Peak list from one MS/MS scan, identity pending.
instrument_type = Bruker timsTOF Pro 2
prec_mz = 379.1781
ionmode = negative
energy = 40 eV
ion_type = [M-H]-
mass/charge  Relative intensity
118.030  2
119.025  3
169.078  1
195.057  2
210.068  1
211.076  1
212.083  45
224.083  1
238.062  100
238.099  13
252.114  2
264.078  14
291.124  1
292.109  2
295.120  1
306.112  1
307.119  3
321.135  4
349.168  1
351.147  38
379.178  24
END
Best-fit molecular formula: C21H24N4O3. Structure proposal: O=C(Nc1ccccn1)c1cccc(NC(=O)C2(N3CCOCC3)CCC2)c1.
